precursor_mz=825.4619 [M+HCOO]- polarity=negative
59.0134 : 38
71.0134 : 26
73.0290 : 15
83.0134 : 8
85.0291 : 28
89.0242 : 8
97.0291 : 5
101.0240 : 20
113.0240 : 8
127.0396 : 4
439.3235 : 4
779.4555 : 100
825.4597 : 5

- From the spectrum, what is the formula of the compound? C42H68O13
- Major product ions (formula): 779.4555 C42H67O13-, 101.0240 C4H5O3-, 85.0291 C4H5O2-, 71.0134 C3H3O2-, 59.0134 C2H3O2-
- Neutral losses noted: CH2O2 (formic acid from the adduct) to 779.4555
- What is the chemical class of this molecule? Prenol lipids / Terpene glycosides
- Compound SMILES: CC1OC(OC2CCC3(C)C(CCC4(C)C3C=CC35OCC6(CCC(C)(C)CC63)C(O)CC45C)C2(C)CO)C(O)C(OC2OC(CO)C(O)C(O)C2O)C1O
- What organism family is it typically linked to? Apiaceae
- Instrument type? Orbitrap ID-X
- CE: merged NCE 15/20/60
